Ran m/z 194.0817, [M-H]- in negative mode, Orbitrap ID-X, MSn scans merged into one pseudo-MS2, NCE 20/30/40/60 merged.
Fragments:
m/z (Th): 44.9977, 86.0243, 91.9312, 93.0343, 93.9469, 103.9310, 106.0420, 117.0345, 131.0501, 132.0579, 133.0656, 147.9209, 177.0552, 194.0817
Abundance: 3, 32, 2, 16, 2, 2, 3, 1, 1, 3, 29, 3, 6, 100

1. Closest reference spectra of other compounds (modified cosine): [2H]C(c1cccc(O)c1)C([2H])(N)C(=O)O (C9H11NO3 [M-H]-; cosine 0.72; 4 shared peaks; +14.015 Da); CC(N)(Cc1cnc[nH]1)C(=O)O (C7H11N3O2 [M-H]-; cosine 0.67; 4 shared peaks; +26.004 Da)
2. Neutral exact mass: 195.0895
3. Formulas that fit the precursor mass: C5H14ClN5O (+1.5 ppm), C8H15F2NS (-1.8 ppm), C10H13NO3 (-2.9 ppm)
4. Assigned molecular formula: C10H13NO3
5. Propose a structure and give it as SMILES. CC(N)(Cc1ccc(O)cc1)C(=O)O
6. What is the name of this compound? Metyrosine
